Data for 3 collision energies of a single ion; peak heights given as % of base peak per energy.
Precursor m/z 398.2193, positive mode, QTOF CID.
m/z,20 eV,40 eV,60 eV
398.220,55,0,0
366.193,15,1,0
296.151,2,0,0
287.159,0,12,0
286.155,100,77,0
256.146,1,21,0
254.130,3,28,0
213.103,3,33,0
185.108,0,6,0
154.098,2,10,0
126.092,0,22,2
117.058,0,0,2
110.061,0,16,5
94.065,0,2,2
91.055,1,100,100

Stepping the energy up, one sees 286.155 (C16H20N3O2+) lose its lead to 91.055 (C7H7+).
{"adduct": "[M+H]+", "formula": "C21H27N5O3", "smiles": "CCCc1nc(CN2CCC(OC)(c3nc(Cc4ccccc4)no3)CC2)no1"}
